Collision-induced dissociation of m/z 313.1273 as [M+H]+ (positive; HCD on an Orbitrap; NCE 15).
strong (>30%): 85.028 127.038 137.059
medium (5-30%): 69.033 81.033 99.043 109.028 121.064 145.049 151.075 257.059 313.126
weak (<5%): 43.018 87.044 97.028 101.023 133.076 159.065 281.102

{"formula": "C15H20O7", "smiles": "COc1ccc(C2OCC3OC(OC)C(O)C(O)C3O2)cc1", "name": "(2R,4aR,6S,7R,8R,8aS)-6-Methoxy-2-(4-methoxyphenyl)hexahydropyrano[3,2-d][1,3]dioxine-7,8-diol"}
